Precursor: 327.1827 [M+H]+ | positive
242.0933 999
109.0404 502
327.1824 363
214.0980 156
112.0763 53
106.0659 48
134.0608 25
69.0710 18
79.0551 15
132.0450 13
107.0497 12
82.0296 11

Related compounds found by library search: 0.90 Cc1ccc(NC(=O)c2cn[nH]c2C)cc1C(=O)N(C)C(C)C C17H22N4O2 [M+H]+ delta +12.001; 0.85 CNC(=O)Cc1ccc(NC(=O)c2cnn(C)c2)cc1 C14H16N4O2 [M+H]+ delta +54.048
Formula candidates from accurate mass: C12H28Cl2N6 (+0.5 ppm), C18H22N4O2 (+3.5 ppm), C10H26N6O4S (+5.5 ppm), C15H26N4O2S (-6.8 ppm), C15H32ClO3P (-7.2 ppm); 31 CHNOPSFCl formulas within 10 ppm
What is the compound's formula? C18H22N4O2
Fragment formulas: 242.0933 C13H12N3O2+, 214.0980 C12H12N3O+, 112.0763 C6H10NO+, 109.0404 C5H5N2O+, 106.0659 C7H8N+
Functional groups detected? amide; benzene ring; piperidine; pyrazole
Annotated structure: Cc1ccc(NC(=O)c2cn[nH]c2C)cc1C(=O)N1CCCCC1
Compound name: 5-methyl-N-[4-methyl-3-(piperidine-1-carbonyl)phenyl]-1H-pyrazole-4-carboxamide
MS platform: Bruker timsTOF Pro 2
Which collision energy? stepped 20/40/60 eV
Collision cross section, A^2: 185.6
